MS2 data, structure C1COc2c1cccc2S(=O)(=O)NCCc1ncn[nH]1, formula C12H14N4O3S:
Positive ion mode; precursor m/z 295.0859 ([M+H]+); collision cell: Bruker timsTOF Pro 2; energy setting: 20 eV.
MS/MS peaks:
strong (>30%): 295.087 [C12H15N4O3S+] 175.029 183.011 [C8H7O3S+]
medium (5-30%): 109.051 [C4H5N4+] 119.050 [C8H7O+] 277.076 [C12H13N4O2S+] 167.016 [C8H7O2S+] 135.044
weak (<5%): 91.055 [C7H7+] 96.056 [C4H6N3+] 111.067 [C4H7N4+] 229.109
